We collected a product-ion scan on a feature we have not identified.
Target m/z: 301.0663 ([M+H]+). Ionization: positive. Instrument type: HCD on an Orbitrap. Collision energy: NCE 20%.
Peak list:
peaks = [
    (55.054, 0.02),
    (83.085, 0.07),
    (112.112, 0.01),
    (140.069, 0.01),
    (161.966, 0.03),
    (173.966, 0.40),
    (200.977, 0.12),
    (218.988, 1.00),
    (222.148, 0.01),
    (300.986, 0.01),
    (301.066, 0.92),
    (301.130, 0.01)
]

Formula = C11H17BrN4O
Groups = amide; pyrazole; aryl bromide
Smiles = c1c(Br)c(N)nn1CC(=O)NC1CCCCC1
